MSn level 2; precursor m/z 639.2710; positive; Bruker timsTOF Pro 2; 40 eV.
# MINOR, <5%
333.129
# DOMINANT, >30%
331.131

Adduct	[2M+Na]+
Formula	C15H21ClN4O
